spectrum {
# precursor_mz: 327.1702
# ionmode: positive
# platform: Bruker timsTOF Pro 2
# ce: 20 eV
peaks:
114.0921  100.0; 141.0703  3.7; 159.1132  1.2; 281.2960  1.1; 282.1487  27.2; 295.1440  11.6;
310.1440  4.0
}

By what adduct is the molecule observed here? [M+H]+. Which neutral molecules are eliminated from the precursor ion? CH4O (methanol) to 295.1440; CH3NO (formamide (or NH3 + CO)) to 282.1487. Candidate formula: C19H22N2O3. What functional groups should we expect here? amide, methoxy, benzene ring, pyrrolidine. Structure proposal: COCC1(C(N)=O)CCCN1C(=O)Cc1cccc2ccccc12.
